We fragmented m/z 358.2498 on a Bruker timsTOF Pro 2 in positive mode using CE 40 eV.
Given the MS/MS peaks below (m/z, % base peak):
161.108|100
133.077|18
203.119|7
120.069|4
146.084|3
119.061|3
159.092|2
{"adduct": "[M+H]+", "neutral_mass": "357.2416", "precursor_ion": "C21H32N3O2+", "formula": "C21H31N3O2", "rdbe": "8", "groups": "amide, aniline nitrogen, benzene ring", "smiles": "CC(=O)N1CCCN(CC(=O)N(C)CC2CCCCC2)c2ccccc21"}
